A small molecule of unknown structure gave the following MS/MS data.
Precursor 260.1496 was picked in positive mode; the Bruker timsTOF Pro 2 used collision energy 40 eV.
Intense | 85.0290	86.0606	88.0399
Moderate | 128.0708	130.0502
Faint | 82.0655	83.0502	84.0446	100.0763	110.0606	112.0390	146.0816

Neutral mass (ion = [M+H]+): 260.1496 - 1.0073 = 259.1423 Da.
Mass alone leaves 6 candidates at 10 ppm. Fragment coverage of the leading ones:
C12H21NO5 +1.4 ppm, 100%
C13H17N5O -3.8 ppm, 26%
C13H22FNOS +6.6 ppm, 24%
C10H18FN5O2 -8.2 ppm, 89%
Assigned: C12H21NO5; ppm error +1.4; rings + double bonds 3.
Diagnostic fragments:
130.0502 C5H8NO3+, loss of C7H14O2
128.0708 C6H10NO2+, loss of C6H12O3
112.0390 C5H6NO2+, loss of C7H16O3
110.0606 C6H8NO+, loss of C6H14O4
100.0763 C5H10NO+, loss of C7H12O4; methylene-morpholinium
88.0399 C3H6NO2+, loss of C9H16O3
86.0606 C4H8NO+, loss of C8H14O4
85.0290 C4H5O2+, loss of C8H17NO3
82.0655 C5H8N+, loss of C7H14O5
Assigned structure COC(C)(C)CC(=O)N1CCOC(CC(=O)O)C1; molecular formula C12H21NO5.
